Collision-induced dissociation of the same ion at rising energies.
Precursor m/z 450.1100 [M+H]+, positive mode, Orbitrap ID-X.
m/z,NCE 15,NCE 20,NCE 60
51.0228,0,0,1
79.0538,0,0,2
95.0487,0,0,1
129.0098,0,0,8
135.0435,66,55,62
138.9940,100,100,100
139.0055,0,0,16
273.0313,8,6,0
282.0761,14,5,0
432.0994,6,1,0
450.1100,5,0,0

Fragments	282.0761 C16H12NO4+, 138.9940 C7H4ClO+, 135.0435 C8H7O2+
Formula	C25H20ClNO5
Smiles	CC(C(=O)c1ccc(Cl)cc1)C1(O)C(=O)N(Cc2ccc3c(c2)OCO3)c2ccccc21
